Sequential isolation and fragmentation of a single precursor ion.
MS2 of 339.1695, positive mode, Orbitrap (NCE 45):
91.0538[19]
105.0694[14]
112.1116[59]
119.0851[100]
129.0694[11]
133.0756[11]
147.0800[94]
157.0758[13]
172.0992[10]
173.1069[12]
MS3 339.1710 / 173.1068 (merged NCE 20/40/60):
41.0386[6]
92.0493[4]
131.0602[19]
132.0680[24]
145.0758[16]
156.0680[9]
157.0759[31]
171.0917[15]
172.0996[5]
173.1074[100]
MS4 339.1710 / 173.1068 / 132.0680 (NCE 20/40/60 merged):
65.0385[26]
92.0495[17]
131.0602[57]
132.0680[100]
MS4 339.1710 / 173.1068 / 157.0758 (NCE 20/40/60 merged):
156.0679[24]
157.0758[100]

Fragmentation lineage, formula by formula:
C20H23N2O3+, minus C9H10O3 gives C11H13N2+, minus C3H5 gives C8H8N2+
C20H23N2O3+, minus C9H10O3 gives C11H13N2+, minus CH4 gives C10H9N2+
How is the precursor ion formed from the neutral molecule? [M+H]+. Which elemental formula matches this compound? C20H22N2O3. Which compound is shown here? 2-(2-methyl-1H-benzimidazol-1-yl)-1-[(3-methylphenoxy)methyl]ethyl acetate. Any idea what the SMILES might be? C(C(COc1cccc(C)c1)OC(C)=O)n1c(C)nc2ccccc21.
